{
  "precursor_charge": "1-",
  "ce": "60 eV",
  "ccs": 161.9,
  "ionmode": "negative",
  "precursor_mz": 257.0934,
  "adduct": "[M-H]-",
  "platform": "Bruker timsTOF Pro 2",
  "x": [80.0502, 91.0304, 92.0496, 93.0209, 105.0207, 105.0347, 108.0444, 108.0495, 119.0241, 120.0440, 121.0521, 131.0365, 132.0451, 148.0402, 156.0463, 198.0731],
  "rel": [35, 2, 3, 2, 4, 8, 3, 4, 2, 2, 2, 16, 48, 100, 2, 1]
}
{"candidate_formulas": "C14H14N2O3 (+0.9 ppm), C7H20ClN4O2P (-2.2 ppm), C9H15ClN6O (+4.2 ppm), C9H20FO5P (-9.9 ppm); 25 CHNOPSFCl formulas within 10 ppm", "formula": "C14H14N2O3", "smiles": "Cc1ccc(O)c(NC(=O)c2ccn(C)c(=O)c2)c1"}
